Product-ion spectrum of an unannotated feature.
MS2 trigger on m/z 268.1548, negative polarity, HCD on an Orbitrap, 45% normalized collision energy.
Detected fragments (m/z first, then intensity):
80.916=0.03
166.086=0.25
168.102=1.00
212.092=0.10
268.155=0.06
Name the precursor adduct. [M-H]-. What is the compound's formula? C14H23NO4. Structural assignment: CC(C)(C)OC(=O)N1CCC2(CC1)CC(C(=O)O)C2.
